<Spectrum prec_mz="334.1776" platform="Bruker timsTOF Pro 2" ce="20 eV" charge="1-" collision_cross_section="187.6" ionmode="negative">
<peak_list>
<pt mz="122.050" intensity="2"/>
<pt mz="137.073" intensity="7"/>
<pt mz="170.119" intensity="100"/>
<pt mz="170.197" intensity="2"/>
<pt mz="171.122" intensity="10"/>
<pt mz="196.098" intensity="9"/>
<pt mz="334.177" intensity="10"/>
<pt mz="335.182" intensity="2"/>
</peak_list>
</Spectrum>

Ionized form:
[M-H]-
Which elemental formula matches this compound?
C17H25N3O4
Annotated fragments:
196.098 C10H14NO3-; 170.119 C9H16NO2-; 137.073 C7H9N2O-
SMILES:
COc1ncc(C)cc1NC(=O)NC(C)C1CC(C(=O)O)C1(C)C
